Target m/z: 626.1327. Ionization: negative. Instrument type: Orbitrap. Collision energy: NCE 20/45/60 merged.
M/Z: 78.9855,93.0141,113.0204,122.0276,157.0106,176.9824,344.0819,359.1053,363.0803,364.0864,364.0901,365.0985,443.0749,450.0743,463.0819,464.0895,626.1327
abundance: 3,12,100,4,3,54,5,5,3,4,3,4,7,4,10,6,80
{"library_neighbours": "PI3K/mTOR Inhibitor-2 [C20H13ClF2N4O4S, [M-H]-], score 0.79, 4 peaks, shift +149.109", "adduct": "[M-H]-", "candidate_formulas": "C21H29N3O19 (+0.7 ppm), C29H27F2N5O5S2 (-3.5 ppm), C28H35Cl2F4NO2S2 (-3.6 ppm), C19H34Cl2F2N7O6PS (+4.1 ppm), C17H26ClF4N9O10 (-4.4 ppm); 488 CHNOPSFCl formulas within 5 ppm", "formula": "C29H27F2N5O5S2", "fragments": "176.9824 C6H3F2O2S-; 122.0276 C3H8NO2S-; 93.0141 C6H2F-; 78.9855 CH3O2S-", "smiles": "C(C#Cc1ccnc2ccc(-c3cnc(OC)c(NS(=O)(=O)c4ccc(F)cc4F)c3)cc12)N1CCN(S(C)(=O)=O)CC1"}
